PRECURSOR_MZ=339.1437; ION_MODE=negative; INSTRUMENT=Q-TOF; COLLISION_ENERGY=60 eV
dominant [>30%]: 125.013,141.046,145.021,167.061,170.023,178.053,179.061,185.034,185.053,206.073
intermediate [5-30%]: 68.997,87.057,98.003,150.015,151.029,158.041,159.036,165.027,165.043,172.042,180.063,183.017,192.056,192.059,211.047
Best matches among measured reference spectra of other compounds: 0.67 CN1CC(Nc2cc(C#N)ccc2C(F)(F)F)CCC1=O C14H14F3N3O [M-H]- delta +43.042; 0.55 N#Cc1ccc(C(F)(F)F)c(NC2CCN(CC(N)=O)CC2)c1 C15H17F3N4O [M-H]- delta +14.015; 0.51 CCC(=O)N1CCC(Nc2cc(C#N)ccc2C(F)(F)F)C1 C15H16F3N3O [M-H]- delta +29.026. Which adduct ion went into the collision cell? [M-H]-. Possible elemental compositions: C16H19F3N4O (-0.4 ppm), C13H20N6O5 (+4.3 ppm), C18H22F2O4 (+6.9 ppm), C8H20F4N6O4 (+8.1 ppm); 52 CHNOPSFCl formulas within 10 ppm. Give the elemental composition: C16H19F3N4O. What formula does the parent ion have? C16H18F3N4O-. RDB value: 8. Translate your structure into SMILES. CNC(=O)CN1CCC(Nc2cc(C#N)ccc2C(F)(F)F)CC1.
